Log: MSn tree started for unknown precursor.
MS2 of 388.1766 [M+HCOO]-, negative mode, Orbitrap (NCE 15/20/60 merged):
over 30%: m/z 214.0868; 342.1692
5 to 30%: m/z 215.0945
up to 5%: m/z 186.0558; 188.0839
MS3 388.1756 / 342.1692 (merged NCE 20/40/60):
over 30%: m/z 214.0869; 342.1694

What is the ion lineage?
C21H26NO6-, minus CH2O2 gives C20H24NO4-
Formula: C20H25NO4
Class: Phenol ethers / Anisoles
Smiles: COc1ccc(C2(C#N)CCC(C(=O)O)CC2)cc1OC1CCCC1
Name: Cilomilast
